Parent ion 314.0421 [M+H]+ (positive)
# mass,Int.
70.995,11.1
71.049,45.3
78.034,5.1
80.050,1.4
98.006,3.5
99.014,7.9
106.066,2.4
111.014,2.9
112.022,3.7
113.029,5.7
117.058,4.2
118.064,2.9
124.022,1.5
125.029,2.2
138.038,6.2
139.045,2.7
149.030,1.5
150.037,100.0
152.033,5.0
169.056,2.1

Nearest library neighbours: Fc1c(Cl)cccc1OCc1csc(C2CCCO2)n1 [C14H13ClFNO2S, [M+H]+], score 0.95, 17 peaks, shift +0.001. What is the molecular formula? C14H13ClFNO2S. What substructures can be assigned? benzene ring, thiazole, aryl fluoride, aryl chloride. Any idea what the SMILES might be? Fc1ccc(Cl)c(OCc2csc(C3CCCO3)n2)c1. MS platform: Bruker timsTOF Pro 2. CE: 60 eV. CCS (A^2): 164.6.
